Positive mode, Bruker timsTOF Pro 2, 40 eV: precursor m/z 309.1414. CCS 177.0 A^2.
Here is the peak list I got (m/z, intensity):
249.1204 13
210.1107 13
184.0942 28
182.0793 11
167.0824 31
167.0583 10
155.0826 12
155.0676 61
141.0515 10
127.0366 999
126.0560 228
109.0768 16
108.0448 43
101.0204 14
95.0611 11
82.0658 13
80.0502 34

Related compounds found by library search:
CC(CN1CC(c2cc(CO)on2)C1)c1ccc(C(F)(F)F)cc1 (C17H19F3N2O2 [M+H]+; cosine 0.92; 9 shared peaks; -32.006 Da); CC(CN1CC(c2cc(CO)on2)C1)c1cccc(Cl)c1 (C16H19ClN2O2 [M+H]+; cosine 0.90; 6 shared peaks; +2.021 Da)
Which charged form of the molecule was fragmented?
[M+H]+
Candidate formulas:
C16H18F2N2O2 (+1.6 ppm), C19H20N2S (-1.9 ppm), C13H19F3N2O3 (-2.1 ppm); 31 CHNOPSFCl formulas within 10 ppm
From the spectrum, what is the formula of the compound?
C16H18F2N2O2
What's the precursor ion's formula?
C16H19F2N2O2+
Major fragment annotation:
167.0824 C8H11N2O2+; 155.0676 C9H9F2+; 127.0366 C7H5F2+; 126.0560 C6H8NO2+; 108.0448 C6H6NO+
Note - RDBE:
8
Substructure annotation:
alcohol, tertiary amine, benzene ring, aryl fluoride
Deduced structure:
c1c(F)cc(F)cc1C(C)CN1CC(c2cc(CO)on2)C1
